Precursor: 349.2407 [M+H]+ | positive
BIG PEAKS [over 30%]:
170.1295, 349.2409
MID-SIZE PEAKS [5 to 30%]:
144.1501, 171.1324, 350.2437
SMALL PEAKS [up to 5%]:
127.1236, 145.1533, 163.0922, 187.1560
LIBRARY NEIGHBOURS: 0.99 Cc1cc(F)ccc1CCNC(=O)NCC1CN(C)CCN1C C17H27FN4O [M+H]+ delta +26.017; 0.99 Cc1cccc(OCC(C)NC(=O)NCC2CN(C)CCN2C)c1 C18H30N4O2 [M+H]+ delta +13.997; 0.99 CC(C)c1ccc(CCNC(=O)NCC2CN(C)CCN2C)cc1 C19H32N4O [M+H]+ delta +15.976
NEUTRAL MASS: 348.2325
FORMULA: C19H29FN4O
FRAGMENTS: 170.1295 C8H16N3O+, 144.1501 C7H18N3+, 127.1236 C7H15N2+
RDBE: 7
SMILES: CN1CCN(C)C(CNC(=O)NC(c2ccc(F)cc2)C2CCC2)C1
INSTRUMENT: Bruker timsTOF Pro 2
COLLISION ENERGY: 20 eV
CCS: 185.9
